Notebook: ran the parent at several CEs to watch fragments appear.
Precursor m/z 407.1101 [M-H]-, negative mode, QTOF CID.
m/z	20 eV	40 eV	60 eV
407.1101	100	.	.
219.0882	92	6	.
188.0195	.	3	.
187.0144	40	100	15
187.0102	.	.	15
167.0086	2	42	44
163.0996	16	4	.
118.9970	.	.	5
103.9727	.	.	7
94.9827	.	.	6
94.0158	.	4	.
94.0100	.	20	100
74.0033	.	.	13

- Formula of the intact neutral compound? C17H18F2N6O2S
- Annotation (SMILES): Cc1cc(N2CCC(NC(=O)c3cc4c(C(F)F)nn(C)c4s3)C2=O)n(C)n1
